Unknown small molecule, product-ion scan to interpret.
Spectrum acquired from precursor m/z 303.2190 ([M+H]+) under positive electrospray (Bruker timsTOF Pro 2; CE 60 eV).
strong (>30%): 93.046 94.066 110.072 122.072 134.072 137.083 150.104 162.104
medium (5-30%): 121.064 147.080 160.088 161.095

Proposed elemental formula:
C17H26N4O
What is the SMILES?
O=C(CC1CCCCC1)NCc1nnc(C2CC2)n1C1CC1
